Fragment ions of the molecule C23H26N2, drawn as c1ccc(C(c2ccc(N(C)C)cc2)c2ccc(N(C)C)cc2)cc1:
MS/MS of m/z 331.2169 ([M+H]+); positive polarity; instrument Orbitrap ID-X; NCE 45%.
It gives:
[194.097, 4] [C14H12N+]
[195.105, 8] [C14H13N+]
[196.113, 3] [C14H14N+]
[208.113, 2] [C15H14N+]
[209.120, 9] [C15H15N+]
[210.128, 6] [C15H16N+]
[239.155, 100] [C16H19N2+]
[272.144, 7] [C20H18N+]
[286.160, 3] [C21H20N+]
[315.186, 10] [C22H23N2+]
[316.194, 8] [C22H24N2+]
[331.217, 2] [C23H27N2+]
